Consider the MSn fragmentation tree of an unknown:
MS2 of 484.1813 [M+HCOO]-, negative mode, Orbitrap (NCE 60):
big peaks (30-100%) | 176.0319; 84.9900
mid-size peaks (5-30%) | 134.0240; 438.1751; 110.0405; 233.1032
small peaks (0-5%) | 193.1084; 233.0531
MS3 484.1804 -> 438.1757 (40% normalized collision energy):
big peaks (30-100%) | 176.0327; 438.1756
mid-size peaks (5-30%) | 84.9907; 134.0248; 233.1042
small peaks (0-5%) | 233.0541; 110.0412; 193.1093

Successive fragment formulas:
C21H25F3N5O5- -(CH2O2)-> C20H23F3N5O3-
formula: C20H24F3N5O3
smiles: Cn1nc(C2CCN(CC(=O)Nc3ccc(OC(F)(F)F)cc3)CC2)n(C2CC2)c1=O
